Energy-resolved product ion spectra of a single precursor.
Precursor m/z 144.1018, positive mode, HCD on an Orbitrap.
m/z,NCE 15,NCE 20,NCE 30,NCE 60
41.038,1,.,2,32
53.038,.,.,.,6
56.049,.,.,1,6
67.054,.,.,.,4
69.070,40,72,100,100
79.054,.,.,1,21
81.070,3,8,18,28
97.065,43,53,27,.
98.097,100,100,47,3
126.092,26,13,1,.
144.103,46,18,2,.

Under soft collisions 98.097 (C6H12N+) leads; under hard collisions 69.070 (C5H9+) leads.
1. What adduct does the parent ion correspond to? [M+H]+
2. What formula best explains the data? C7H13NO2
3. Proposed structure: NCC1(C(=O)O)CCCC1
